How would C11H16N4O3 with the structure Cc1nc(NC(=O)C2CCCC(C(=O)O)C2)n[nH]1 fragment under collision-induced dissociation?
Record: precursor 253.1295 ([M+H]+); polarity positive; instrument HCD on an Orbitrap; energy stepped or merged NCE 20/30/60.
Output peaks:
strong (>30%): 81.070 99.066 235.119
medium (5-30%): 58.040 79.054 109.065 125.046 127.075 155.070 189.113 207.124 253.130
weak (<5%): 57.045 82.040
